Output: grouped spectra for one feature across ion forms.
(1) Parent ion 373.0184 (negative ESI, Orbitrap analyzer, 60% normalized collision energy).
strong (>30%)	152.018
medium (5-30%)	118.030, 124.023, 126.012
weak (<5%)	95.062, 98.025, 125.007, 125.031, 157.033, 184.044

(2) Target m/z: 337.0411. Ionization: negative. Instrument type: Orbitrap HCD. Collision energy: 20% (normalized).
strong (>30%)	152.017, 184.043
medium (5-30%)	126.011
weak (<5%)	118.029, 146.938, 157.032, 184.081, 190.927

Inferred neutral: 338.0490 from 373.0184 as [M+Cl]-, 338.0484 from 337.0411 as [M-H]-
Which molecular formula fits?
C15H15ClN2O3S
Identity:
methyl 2-{[(3-chloroanilino)carbonyl]amino}-4,5-dimethyl-3-thiophenecarboxylate
Suggested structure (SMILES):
c1c(Cl)cccc1NC(=O)Nc1sc(C)c(C)c1C(=O)OC
